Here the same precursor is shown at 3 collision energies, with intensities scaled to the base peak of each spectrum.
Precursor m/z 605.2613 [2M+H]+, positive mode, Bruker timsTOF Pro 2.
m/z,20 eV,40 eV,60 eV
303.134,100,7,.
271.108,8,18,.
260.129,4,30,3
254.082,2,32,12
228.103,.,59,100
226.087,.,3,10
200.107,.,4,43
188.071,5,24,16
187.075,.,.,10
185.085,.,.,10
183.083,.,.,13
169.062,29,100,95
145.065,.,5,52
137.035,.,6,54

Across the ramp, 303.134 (C16H19N2O4+) is the base peak at the low end and 228.103 (C14H14NO2+) at the high end.
{"fragments": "303.134 C16H19N2O4+, 271.108 C15H15N2O3+, 260.129 C15H18NO3+, 254.082 C15H12NO3+, 228.103 C14H14NO2+, 188.071 C11H10NO2+, 183.083 C13H11O+, 169.062 C7H9N2O3+", "formula": "C16H18N2O4", "class": "Benzenoids / Phenol ethers", "smiles": "COC(=O)C1=C(C)NC(=O)NC1C=Cc1ccccc1OC"}
